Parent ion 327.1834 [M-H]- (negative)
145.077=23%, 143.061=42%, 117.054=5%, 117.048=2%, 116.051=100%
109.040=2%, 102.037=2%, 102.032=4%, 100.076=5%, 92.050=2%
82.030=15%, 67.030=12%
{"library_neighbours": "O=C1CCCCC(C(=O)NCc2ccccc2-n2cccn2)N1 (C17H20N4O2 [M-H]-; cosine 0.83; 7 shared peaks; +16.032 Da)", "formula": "C18H24N4O2", "fragments": "145.077 C9H9N2-, 143.061 C9H7N2-, 116.051 C8H6N-, 100.076 C5H10NO-, 82.030 C4H4NO-, 67.030 C3H3N2-", "rdbe": "9", "groups": "amide, benzene ring, pyrazole", "smiles": "CC(C)(C)C(=O)NCCC(=O)NCc1ccccc1-n1cccn1", "instrument": "Bruker timsTOF Pro 2", "collision_energy": "60 eV", "ccs": "183.7"}
